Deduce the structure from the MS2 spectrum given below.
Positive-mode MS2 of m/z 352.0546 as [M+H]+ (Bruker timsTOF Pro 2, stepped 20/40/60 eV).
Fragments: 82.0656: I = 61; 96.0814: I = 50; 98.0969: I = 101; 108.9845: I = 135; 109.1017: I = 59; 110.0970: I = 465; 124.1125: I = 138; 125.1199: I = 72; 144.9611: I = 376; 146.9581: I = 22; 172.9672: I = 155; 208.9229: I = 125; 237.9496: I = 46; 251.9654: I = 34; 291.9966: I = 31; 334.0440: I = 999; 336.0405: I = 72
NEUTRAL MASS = 351.0463
FRAGMENTS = 334.0440 C14H18Cl2NO2S+, 144.9611 C6H3Cl2+, 110.0970 C7H12N+
FORMULA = C14H19Cl2NO3S
SMILES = C(C)(O)C1CC(C)CCN1S(=O)(=O)c1cccc(Cl)c1Cl
